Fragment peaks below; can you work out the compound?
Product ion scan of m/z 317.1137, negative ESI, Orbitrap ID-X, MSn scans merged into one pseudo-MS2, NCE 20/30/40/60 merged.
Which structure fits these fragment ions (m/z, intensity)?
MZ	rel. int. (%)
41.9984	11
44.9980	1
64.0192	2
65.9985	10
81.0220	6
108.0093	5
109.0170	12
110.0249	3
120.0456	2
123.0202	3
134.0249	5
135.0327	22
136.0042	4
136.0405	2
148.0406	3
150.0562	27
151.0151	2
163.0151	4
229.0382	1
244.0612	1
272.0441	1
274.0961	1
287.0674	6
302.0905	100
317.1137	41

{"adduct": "[M-H]-", "neutral_mass": "318.1216", "precursor_ion": "C16H17N2O5-", "fragments": "302.0905 C15H14N2O5-; 150.0562 C8H8NO2-; 135.0327 C7H5NO2-", "neutral_losses": "CH3 (a methyl radical) to 302.0905", "diagnostic_ions": "41.9984 = cyanate", "formula": "C16H18N2O5", "rdbe": "9", "groups": "amide, methoxy, benzene ring, pyridine", "smiles": "COc1ccc(CNC(=O)c2cc(=O)c(OC)c[nH]2)cc1OC"}
